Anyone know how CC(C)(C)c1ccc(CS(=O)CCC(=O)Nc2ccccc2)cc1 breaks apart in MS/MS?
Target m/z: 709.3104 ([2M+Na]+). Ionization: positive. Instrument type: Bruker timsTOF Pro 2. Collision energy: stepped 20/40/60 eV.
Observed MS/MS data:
(135.044,3); (170.059,18); (219.033,41); (366.150,100)
Collision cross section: 267.0
